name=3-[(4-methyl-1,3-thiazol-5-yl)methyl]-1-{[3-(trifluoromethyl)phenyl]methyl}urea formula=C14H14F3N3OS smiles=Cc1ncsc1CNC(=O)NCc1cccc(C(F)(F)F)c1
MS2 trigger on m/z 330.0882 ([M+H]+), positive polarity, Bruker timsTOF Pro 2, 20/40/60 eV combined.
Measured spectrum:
- over 30%: 155.0281 [C6H7N2OS+] / 330.0888 [C14H15F3N3OS+]
- 5 to 30%: 113.0295 [C5H7NS+] / 112.0219 [C5H6NS+] / 100.0218 [C4H6NS+] / 310.0823 [C14H14F2N3OS+] / 157.0240
- up to 5%: 159.0420 [C8H6F3+] / 86.0060 [C3H4NS+] / 85.0107 / 114.0273 / 199.0687 [C9H9F2N2O+] / 95.0605 / 102.0375
Ion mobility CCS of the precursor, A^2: 166.5
